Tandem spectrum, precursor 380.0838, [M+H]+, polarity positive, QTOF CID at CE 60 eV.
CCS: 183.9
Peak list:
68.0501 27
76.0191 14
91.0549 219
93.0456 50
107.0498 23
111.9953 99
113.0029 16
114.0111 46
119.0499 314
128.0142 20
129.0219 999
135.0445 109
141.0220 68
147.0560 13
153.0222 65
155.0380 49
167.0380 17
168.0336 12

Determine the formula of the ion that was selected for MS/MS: C17H19ClN3O3S+. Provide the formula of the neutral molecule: C17H18ClN3O3S. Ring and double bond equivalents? 10. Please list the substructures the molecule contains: sulfonamide, benzene ring, pyridine, piperazine, aryl chloride. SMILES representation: C1Cc2cc(S(=O)(=O)N3CCN(c4ncccc4Cl)CC3)ccc2O1. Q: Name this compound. 1-(3-chloropyridin-2-yl)-4-(2,3-dihydro-1-benzofuran-5-sulfonyl)piperazine.
